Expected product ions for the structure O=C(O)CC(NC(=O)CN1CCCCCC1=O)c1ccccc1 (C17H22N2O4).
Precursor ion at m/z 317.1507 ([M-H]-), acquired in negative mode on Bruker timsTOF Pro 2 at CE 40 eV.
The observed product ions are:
strong (>30%): 151.0883 169.0985
medium (5-30%): 73.0425 99.0195 164.0705
